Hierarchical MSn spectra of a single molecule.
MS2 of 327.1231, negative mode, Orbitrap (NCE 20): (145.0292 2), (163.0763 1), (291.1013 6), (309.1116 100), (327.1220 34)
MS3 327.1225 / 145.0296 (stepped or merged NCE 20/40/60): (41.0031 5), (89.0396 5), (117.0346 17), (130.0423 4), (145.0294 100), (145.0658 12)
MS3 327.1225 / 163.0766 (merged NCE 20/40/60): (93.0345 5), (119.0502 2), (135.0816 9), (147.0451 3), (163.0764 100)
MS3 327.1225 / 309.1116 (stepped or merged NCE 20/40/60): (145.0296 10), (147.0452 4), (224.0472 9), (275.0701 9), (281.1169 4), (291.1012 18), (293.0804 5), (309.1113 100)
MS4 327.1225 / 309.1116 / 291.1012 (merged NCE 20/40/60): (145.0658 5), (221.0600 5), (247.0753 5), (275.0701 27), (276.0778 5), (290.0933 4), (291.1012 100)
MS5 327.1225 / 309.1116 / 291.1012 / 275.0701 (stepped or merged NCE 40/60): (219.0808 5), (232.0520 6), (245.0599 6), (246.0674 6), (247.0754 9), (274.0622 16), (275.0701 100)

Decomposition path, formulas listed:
C19H19O5-, minus C10H14O3 gives C9H5O2-
C19H19O5-, minus C9H8O3 gives C10H11O2-
C19H19O5-, minus H2O gives C19H17O4-, minus H2O gives C19H15O3-, minus CH4 gives C18H11O3-
Fragmented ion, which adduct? [M-H]-. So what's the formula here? C19H20O5. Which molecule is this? Panglimycin C. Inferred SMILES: O=C1CC(C)CC2=C1C1C(=O)c3cccc(O)c3C(O)C1(O)CC2.
